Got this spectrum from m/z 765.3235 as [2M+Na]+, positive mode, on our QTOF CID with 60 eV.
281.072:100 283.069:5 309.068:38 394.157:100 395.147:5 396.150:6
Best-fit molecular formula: C20H25N3O2S
List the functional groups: amide, benzene ring, piperidine, thiazole
Give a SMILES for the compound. C1CCN(C(=O)C(Cc2ccccc2)NC(=O)c2nc(C)sc2C)CC1
Can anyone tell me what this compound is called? 2,5-dimethyl-N-[1-oxo-3-phenyl-1-(piperidin-1-yl)propan-2-yl]-1,3-thiazole-4-carboxamide
